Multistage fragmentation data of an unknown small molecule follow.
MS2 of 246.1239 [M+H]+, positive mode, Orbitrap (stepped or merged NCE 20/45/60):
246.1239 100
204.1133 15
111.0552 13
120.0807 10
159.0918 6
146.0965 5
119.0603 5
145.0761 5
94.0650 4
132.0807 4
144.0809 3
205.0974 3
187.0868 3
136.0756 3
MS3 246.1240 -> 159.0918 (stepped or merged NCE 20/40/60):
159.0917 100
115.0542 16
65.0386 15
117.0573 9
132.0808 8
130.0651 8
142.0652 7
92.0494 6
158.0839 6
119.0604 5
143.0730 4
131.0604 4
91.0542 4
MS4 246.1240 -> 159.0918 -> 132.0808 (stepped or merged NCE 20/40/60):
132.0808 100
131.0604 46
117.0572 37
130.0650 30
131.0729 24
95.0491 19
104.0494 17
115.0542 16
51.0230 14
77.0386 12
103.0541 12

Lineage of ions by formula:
C13H16N3O2+ -(C3H5NO2)-> C10H11N2+ -(CHN)-> C9H10N+
formula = C13H15N3O2
class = Benzenoids > Benzene and substituted derivatives > Anilides
smiles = c1cc(C2=NNC(=O)CC2C)ccc1NC(C)=O
